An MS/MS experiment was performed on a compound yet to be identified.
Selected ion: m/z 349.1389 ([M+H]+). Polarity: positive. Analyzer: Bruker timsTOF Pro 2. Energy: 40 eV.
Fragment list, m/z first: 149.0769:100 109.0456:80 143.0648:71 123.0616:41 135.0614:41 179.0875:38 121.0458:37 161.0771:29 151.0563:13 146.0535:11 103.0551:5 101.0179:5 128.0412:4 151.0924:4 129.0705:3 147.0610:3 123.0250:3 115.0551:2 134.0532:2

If [M+H]+ is correct, the neutral compound is 349.1389 - 1.0073 = 348.1316 Da.
83 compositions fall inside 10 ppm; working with C18H21FN2O2S (+2.4 ppm; RDBE 9).
Sub-formulas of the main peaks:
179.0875 C11H12FO+, loss of C7H10N2OS
161.0771 C11H10F+, loss of C7H12N2O2S
151.0563 C9H8FO+, loss of C9H14N2OS
149.0769 C10H10F+, loss of C8H12N2O2S
146.0535 C10H7F+, loss of C8H15N2O2S
135.0614 C9H8F+, loss of C9H14N2O2S
123.0616 C8H8F+, loss of C10H14N2O2S
121.0458 C8H6F+, loss of C10H16N2O2S
109.0456 C7H6F+, loss of C11H16N2O2S; fluorobenzyl
Final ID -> C1(C(=O)Nc2ncc(C(C)C)s2)(c2ccc(F)cc2)CCOCC1 | C18H21FN2O2S
